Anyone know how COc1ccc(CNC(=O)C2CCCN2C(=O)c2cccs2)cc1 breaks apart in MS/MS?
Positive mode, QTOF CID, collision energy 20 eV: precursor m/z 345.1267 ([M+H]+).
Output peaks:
abundant, >30%:
180.0486 [C9H10NOS+], 121.0651 [C8H9O+]
less abundant, 5-30%:
208.0432 [C10H10NO2S+], 110.9906 [C5H3OS+]
low abundance, <5%:
182.0439
